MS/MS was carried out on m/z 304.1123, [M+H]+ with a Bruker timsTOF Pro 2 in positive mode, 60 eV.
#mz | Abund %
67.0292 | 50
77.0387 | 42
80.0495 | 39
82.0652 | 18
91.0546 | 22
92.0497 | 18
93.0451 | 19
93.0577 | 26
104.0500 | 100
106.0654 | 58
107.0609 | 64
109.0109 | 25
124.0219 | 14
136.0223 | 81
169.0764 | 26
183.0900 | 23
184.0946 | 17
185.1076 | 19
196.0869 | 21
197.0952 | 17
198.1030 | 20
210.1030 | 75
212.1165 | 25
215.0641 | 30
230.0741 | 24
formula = C15H17N3O2S
smiles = COCC(=O)Nc1ccc(Sc2nc(C)cc(C)n2)cc1
